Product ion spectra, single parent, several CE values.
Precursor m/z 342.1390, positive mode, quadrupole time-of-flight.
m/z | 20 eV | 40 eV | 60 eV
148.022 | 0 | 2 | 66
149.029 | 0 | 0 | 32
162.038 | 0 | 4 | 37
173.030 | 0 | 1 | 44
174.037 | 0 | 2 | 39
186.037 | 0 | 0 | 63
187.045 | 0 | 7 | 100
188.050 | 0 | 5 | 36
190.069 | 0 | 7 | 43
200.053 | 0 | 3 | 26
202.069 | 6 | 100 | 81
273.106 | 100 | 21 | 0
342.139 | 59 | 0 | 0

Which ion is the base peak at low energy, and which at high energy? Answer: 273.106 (C15H17N2OS+) and 187.045 (C11H9NS+), respectively.
Adduct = [M+H]+
Fragments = 273.106 C15H17N2OS+, 202.069 C12H12NS+, 200.053 C12H10NS+, 190.069 C11H12NS+, 187.045 C11H9NS+, 186.037 C11H8NS+, 174.037 C10H8NS+, 173.030 C10H7NS+
Formula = C17H19N5OS
Smiles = c1cccc2sc(C3CCCN(C(=O)CCn4cncn4)C3)nc12
Name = 1-[3-(1,3-benzothiazol-2-yl)piperidin-1-yl]-3-(1H-1,2,4-triazol-1-yl)propan-1-one
